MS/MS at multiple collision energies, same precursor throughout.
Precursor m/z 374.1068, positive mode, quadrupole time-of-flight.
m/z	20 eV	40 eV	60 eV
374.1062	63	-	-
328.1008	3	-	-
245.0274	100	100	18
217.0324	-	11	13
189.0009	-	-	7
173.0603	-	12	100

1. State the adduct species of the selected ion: [M+H]+
2. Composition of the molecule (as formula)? C19H19NO5S
3. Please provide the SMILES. CC1(C(=O)O)CCN(C(=O)c2ccc(-c3ccc4c(c3)OCCO4)s2)C1
